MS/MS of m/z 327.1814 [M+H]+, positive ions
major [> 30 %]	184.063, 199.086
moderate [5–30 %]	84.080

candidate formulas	C14H27FO7 (+0.1 ppm), C18H22N4O2 (-0.5 ppm), C10H26N6O4S (+1.5 ppm), C15H23FN4O3 (-4.0 ppm); 17 CHNOPSFCl formulas within 5 ppm
formula	C18H22N4O2
fragments	199.086 C12H11N2O+, 184.063 C11H8N2O+, 84.080 C5H10N+
diagnostic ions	84.080 = tetrahydropyridinium (piperidine type)
rdbe	10
smiles	CCc1cc(NC(=O)N2CCCC(C(N)=O)C2)c2ccccc2n1
instrument	Orbitrap ID-X
collision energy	NCE 60
